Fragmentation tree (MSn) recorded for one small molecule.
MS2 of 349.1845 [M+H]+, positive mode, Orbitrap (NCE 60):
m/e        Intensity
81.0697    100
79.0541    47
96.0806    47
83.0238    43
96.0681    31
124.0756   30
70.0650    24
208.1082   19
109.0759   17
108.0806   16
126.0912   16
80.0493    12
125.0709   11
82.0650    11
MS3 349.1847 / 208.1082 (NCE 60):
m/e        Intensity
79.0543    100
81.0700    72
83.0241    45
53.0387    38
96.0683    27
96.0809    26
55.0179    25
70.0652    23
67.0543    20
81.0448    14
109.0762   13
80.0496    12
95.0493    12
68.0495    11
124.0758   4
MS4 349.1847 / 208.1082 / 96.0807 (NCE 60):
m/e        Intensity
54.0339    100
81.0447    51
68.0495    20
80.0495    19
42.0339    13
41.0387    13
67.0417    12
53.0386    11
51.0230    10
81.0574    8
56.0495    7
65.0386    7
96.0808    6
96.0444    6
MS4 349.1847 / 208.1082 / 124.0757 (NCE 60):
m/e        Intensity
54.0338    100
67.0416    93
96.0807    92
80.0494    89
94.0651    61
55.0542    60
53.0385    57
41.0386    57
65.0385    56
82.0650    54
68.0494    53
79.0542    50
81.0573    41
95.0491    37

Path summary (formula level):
C15H24F3N4O2+, minus C5H10F3N gives C10H14N3O2+, minus C4H4N2O2 gives C6H10N+
C15H24F3N4O2+, minus C5H10F3N gives C10H14N3O2+, minus C3H4N2O gives C7H10NO+
{"formula": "C15H23F3N4O2", "smiles": "Cc1noc(CC2CCCN(C(=O)NC(C(C)C)C(F)(F)F)C2)n1", "name": "3-[(3-methyl-1,2,4-oxadiazol-5-yl)methyl]-N-[(2S)-1,1,1-trifluoro-3-methylbutan-2-yl]piperidine-1-carboxamide"}
